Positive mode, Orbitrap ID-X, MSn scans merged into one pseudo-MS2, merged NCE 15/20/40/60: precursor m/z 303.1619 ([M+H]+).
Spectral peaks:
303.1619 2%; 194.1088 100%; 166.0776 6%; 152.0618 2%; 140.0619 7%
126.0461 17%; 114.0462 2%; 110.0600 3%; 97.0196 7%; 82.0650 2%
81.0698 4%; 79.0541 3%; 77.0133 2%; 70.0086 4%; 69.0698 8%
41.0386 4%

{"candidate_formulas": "C16H19FN4O (+1.1 ppm), C18H23ClN2 (-1.2 ppm), C14H24FN2O2P (-4.4 ppm); 11 CHNOPSFCl formulas within 5 ppm", "formula": "C16H19FN4O", "fragments": "194.1088 C10H13FN3+, 140.0619 C6H7FN3+, 126.0461 C5H5FN3+, 97.0196 C4H2FN2+, 69.0698 C5H9+", "groups": "pyridine; piperidine; pyrimidine; aryl fluoride", "smiles": "Cc1cnccc1OCC1CCN(c2ncncc2F)CC1"}
